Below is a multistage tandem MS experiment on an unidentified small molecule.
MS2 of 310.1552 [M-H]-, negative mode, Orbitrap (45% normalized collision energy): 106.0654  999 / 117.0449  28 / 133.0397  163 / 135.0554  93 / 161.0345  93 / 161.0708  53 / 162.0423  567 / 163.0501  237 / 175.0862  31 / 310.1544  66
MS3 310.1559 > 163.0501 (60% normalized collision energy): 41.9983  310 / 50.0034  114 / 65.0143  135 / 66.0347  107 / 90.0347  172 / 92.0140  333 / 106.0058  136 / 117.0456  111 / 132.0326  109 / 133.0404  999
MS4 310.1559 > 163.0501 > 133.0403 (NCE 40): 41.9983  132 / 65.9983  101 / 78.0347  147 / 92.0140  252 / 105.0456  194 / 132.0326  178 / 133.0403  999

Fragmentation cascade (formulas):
C18H20N3O2- -(C10H13N)-> C8H7N2O2- -(CH2O)-> C7H5N2O-
Composition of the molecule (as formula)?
C18H21N3O2
Which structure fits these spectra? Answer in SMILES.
CN(CCCNc1cccc2c1NC(=O)CO2)c1ccccc1
